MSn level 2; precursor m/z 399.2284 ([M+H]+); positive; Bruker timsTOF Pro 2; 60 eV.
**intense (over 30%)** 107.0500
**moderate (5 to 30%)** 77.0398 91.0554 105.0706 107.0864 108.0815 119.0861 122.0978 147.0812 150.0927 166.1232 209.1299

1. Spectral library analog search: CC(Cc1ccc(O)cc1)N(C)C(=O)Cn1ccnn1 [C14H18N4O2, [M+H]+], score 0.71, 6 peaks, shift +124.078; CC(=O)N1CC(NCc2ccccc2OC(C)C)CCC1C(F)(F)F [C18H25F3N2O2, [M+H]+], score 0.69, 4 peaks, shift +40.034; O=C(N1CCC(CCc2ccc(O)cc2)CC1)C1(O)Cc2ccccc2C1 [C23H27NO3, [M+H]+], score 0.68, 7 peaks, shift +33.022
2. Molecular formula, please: C23H30N2O4
3. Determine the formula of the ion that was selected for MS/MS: C23H31N2O4+
4. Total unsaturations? 10
5. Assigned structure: CC(=O)N1CC2(CCN(C(=O)C3(Cc4ccc(O)cc4)CC3)CC2)C2COCC21
